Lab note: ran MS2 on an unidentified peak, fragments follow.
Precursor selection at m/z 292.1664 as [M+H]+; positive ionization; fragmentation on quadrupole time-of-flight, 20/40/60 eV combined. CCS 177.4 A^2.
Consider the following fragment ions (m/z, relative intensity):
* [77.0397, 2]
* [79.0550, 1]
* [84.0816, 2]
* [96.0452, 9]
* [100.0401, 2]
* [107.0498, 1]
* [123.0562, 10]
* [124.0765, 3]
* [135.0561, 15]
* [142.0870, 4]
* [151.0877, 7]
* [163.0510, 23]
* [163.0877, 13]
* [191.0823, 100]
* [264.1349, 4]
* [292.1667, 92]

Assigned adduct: [M+H]+. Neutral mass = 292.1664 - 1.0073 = 291.1591 Da.
At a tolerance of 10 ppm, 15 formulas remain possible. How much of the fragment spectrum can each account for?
C15H21N3O3 +2.9 ppm, 97%
C10H22ClN7O +5.8 ppm, 73%
C9H22N7O2P +6.4 ppm, 74%
C8H18FN9O2 +8.2 ppm, 80%
Highest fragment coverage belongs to C15H21N3O3, which deviates by +2.9 ppm and has RDBE 7.
Assign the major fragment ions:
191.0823 C10H11N2O2+, loss of C5H11NO
163.0877 C9H11N2O+, loss of C6H11NO2
163.0510 C8H7N2O2+, loss of C7H15NO
135.0561 C7H7N2O+, loss of C8H15NO2
123.0562 C6H7N2O+, loss of C9H15NO2
So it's O=C(Cn1cnc(C2CCC2)cc1=O)NCC1CCCO1, which fits C15H21N3O3.
